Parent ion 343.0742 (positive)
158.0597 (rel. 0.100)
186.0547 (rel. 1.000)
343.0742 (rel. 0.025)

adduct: [M+H]+
neutral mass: 342.0674
formula: C17H14N2O4S
precursor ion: C17H15N2O4S+
rdbe: 12
smiles: COC(=O)c1sccc1NC(=O)COc1cccc2cccnc12
instrument: Orbitrap ID-X
collision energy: NCE 20%
